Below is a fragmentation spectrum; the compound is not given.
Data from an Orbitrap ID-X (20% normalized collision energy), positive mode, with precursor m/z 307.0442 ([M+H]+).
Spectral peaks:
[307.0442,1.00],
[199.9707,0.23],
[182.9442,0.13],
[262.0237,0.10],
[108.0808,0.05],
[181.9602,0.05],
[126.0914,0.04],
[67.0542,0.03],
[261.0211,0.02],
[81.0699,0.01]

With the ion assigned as [M+H]+, the free molecule has mass 307.0442 - 1.0073 = 306.0369.
Elemental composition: C14H15BrN2O, +0.5 ppm, RDBE 8.
Going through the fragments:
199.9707 C7H7BrNO+, loss of C7H9N
182.9442 C7H4BrO+, loss of C7H12N2
181.9602 C7H5BrN+, loss of C7H11NO
108.0808 C7H10N+, loss of C7H6BrNO
67.0542 C5H7+, loss of C9H9BrN2O
Fragmentation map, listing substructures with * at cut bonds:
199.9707 *NC(=O)c1ccccc1Br
182.9442 *C(=O)c1ccccc1Br
108.0808 *N=C1CC2CCC1C2
67.0542 *C1CCC(*)C1
Answer: C14H15BrN2O, Brc1ccccc1C(=O)NN=C1CC2CCC1C2
